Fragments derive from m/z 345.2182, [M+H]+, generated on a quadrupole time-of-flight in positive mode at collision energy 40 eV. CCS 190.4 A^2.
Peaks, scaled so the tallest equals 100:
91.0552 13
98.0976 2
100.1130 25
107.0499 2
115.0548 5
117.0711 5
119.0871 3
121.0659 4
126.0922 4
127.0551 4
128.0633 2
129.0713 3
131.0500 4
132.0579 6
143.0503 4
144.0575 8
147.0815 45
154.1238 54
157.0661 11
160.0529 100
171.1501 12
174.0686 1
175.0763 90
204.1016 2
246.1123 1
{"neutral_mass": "344.2100", "precursor_ion": "C20H29N2O3+", "fragments": "175.0763 C11H11O2+; 171.1501 C9H19N2O+; 160.0529 C10H8O2+; 157.0661 C11H9O+; 154.1238 C9H16NO+; 147.0815 C10H11O+; 100.1130 C6H14N+; 91.0552 C7H7+", "formula": "C20H28N2O3", "smiles": "COc1ccccc1C1CC1C(=O)NCCC(=O)N1CCCCCC1"}
